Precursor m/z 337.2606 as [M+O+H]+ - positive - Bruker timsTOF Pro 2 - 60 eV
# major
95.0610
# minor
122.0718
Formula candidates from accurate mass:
C15H33FN4O2 (-1.1 ppm), C18H32N4O (+2.5 ppm), C17H37ClN2O (-3.2 ppm), C11H29FN10 (+7.3 ppm), C15H36N4OS (-8.0 ppm); 7 CHNOPSFCl formulas within 10 ppm
Molecular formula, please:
C18H32N4O
Which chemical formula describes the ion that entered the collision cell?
C18H33N4O2+
Main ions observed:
95.0610 C5H7N2+
Proposed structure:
C1(C(O)CN2CCCN(Cc3cnn(C)c3)CC2)CCCCC1
Compound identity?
1-cyclohexyl-2-{4-[(1-methyl-1H-pyrazol-4-yl)methyl]-1,4-diazepan-1-yl}ethan-1-ol
